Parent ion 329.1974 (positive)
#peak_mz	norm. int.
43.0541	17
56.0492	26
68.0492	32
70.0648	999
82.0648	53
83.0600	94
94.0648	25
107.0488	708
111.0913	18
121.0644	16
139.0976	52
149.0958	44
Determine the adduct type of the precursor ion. [M+H]+. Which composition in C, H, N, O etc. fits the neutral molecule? C18H24N4O2. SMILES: CCCOc1ccc(CCC(=O)N2CCC(n3ccnn3)C2)cc1. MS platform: Orbitrap ID-X. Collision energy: 60% (normalized).
